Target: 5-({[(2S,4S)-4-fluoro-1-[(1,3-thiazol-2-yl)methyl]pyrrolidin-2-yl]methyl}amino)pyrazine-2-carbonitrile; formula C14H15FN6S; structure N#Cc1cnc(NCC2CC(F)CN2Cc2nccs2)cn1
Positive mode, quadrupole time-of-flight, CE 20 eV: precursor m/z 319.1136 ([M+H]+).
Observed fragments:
DOMINANT: 199.070 [C9H12FN2S+] / 234.116 [C11H13FN5+] / 319.114 [C14H16FN6S+]
INTERMEDIATE: 86.007 [C3H4NS+] / 94.065 [C6H8N+] / 98.006 [C4H4NS+] / 214.109 [C11H12N5+]
MINOR: 114.072 [C6H9FN+]
Ion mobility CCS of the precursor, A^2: 171.0
